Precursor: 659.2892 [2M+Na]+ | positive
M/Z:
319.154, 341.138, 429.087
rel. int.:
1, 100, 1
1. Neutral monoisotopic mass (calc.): 318.1492
2. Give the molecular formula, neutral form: C16H19FN4O2
3. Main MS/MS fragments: 341.138 C16H19FN4NaO2+
4. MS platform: Bruker timsTOF Pro 2
5. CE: 20 eV
6. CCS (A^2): 237.3
